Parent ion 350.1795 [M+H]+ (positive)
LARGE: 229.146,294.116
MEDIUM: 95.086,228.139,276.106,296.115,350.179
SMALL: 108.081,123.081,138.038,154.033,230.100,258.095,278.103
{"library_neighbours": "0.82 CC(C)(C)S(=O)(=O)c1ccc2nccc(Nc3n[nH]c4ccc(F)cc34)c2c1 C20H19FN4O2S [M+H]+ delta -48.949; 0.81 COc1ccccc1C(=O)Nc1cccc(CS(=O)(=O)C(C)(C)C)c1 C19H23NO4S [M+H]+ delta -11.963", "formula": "C19H27NO3S", "precursor_ion": "C19H28NO3S+", "fragments": "294.116 C15H20NO3S+, 276.106 C15H18NO2S+, 229.146 C15H19NO+, 228.139 C15H18NO+, 95.086 C7H11+", "groups": "amide, sulfone, benzene ring", "smiles": "CC(C)(C)S(=O)(=O)Cc1cccc(NC(=O)CC2=CCCCC2)c1", "instrument": "Bruker timsTOF Pro 2", "collision_energy": "20 eV", "ccs": "187.7"}
